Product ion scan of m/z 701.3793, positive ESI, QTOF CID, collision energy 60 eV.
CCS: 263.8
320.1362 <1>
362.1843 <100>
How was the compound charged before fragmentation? [2M+Na]+. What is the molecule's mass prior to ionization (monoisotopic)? 339.1947. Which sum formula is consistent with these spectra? C20H25N3O2. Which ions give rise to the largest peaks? 362.1843 C20H25N3NaO2+. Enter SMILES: Cc1ccccc1C(=O)N1CC2CCCC2(c2nc(C(C)C)no2)C1.
